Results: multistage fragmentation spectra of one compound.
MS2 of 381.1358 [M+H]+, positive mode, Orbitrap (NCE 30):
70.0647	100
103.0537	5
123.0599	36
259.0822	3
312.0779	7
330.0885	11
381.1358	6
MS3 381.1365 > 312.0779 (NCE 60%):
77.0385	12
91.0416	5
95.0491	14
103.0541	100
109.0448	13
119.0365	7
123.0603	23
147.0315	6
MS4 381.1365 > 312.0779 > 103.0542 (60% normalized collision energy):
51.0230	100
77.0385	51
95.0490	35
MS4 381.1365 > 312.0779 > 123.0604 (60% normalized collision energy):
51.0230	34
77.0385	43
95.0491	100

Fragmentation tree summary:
C20H18FN4O3+ -(C4H7N)-> C16H11FN3O3+ -(C8H4FN3O3)-> C8H7+
C20H18FN4O3+ -(C4H7N)-> C16H11FN3O3+ -(C8H3N3O3)-> C8H8F+
Formula: C20H17FN4O3
Name: Tulrampator
Smiles: O=C1c2cc3nnn(CCc4cccc(F)c4)c(=O)c3cc2OCN1C1CC1
